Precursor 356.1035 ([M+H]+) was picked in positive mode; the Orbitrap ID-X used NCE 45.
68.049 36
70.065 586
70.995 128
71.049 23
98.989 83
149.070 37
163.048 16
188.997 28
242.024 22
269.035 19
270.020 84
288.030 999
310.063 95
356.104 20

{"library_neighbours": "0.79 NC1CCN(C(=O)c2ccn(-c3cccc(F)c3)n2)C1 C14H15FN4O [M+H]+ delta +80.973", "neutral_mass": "355.0966", "formula": "C16H16F3N3OS", "diagnostic_ions": "70.065 = pyrrolinium (proline/pyrrolidine immonium)", "smiles": "Cc1sc(-c2ccc(C(F)(F)F)cc2)nc1C(=O)N1CCC(N)C1"}
